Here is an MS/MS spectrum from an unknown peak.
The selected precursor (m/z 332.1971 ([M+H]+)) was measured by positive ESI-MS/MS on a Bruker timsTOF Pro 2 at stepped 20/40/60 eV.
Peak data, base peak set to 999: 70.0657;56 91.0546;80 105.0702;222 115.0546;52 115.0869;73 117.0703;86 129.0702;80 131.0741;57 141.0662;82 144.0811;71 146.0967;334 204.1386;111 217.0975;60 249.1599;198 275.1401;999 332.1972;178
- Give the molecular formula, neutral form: C18H25N3O3
- Translate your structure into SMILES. CC1COC(c2ccccc2)C(C)N1CC(=O)NC(=O)NC1CC1
